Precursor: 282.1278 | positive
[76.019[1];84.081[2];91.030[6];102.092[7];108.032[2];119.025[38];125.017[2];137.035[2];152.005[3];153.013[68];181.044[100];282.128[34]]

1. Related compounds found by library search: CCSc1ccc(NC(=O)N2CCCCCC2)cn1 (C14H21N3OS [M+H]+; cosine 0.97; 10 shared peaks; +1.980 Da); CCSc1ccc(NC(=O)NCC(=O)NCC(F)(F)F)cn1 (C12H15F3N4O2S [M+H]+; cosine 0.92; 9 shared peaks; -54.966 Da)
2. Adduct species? [M+H]+
3. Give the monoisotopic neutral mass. 281.1198
4. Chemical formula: C13H19N3O2S
5. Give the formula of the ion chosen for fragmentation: C13H20N3O2S+
6. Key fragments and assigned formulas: 181.044 C8H9N2OS+; 153.013 C6H5N2OS+; 119.025 C6H3N2O+; 102.092 C5H12NO+; 91.030 C5H3N2+
7. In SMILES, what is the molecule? S(CC)c1ccc(NC(=O)N2CCCC(O)C2)cn1
8. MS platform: Bruker timsTOF Pro 2
9. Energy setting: 20/40/60 eV combined
10. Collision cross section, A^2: 168.4
